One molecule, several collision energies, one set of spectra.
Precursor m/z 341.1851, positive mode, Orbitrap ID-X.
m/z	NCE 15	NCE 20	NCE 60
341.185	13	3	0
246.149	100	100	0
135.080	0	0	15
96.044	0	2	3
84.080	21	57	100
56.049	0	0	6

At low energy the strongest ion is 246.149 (C15H20NO2+), but at high energy 84.080 (C5H10N+) outgrows it.
Which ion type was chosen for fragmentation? [M+H]+. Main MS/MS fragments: 246.149 C15H20NO2+; 135.080 C9H11O+; 84.080 C5H10N+. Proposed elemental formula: C20H24N2O3. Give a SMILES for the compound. COc1ccc(CC(=O)N2CCCC(Oc3ccncc3)C2)cc1C.
